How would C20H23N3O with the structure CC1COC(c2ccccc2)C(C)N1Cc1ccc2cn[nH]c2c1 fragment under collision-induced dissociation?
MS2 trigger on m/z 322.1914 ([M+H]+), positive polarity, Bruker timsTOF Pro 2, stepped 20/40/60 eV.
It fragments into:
	77.0395	7%
	103.0549	4%
	104.0506	3%
	131.0610	100%
	134.0969	3%
	190.1232	2%
	192.1391	17%
	322.1919	25%
CCS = 180.5
